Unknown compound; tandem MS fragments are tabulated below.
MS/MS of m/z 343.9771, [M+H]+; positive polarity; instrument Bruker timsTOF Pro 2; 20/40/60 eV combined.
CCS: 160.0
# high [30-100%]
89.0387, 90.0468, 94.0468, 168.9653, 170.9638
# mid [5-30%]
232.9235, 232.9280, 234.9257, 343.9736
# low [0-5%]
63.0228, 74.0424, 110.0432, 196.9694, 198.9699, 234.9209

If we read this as [M+H]+, the neutral should be 343.9771 - 1.0073 = 342.9698 Da.
The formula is C10H12BrF2NO3S (+2.6 ppm, RDBE 4).
My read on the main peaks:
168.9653 C7H6Br+, loss of C3H7F2NO3S
94.0468 C3H6F2N+, loss of C7H7BrO3S
90.0468 C7H6+, loss of C3H7BrF2NO3S
89.0387 C7H5+, loss of C3H8BrF2NO3S
Answer: C10H12BrF2NO3S, Cc1c(Br)cccc1S(=O)(=O)NCC(F)(F)CO
